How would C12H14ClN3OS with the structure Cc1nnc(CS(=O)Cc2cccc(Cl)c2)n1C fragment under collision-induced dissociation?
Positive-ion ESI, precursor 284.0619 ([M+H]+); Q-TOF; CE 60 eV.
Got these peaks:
111.079 100
96.056 15
110.072 7
Collision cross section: 152.5
